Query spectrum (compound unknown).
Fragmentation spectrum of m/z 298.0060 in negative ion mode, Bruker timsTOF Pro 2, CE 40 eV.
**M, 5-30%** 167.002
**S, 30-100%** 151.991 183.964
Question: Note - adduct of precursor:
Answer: [M-H]-
Question: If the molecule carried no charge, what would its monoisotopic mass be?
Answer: 299.0131
Question: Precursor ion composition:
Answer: C11H9ClN3O3S-
Question: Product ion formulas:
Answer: 183.964 C7H3ClNOS-, 151.991 C7H3ClNO-
Question: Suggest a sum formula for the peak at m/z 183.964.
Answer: C7H3ClNOS-
Question: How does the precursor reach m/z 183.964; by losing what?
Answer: C4H6N2O2
Question: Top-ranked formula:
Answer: C11H10ClN3O3S
Question: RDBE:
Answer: 8
Question: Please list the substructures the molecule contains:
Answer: amide, urea, thioether, benzene ring, aryl chloride
Question: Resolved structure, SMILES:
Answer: Clc1ccc2oc(SCCC(=O)NC(N)=O)nc2c1
